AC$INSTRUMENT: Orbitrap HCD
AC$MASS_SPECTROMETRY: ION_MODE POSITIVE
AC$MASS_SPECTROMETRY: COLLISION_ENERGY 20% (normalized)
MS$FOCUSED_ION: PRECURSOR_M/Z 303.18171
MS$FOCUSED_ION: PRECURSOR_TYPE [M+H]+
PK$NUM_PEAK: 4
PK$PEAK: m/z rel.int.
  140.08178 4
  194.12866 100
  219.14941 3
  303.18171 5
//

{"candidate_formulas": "C8H24ClFN8O (-0.4 ppm), C16H22N4O2 (+0.5 ppm), C13H26ClF3N2 (+2.6 ppm), C15H26O6 (+4.9 ppm), C14H27N2O3P (-5.0 ppm); 11 CHNOPSFCl formulas within 5 ppm", "formula": "C16H22N4O2", "precursor_ion": "C16H23N4O2+", "fragments": "219.14941 C13H19N2O+, 194.12866 C10H16N3O+, 140.08178 C6H10N3O+", "rdbe": "8", "groups": "tertiary amine; pyridine; piperidine", "smiles": "Cc1cccc(OCC2CCCN(Cc3noc(C)n3)C2)n1", "name": "2-methyl-6-({1-[(5-methyl-1,2,4-oxadiazol-3-yl)methyl]piperidin-3-yl}methoxy)pyridine"}
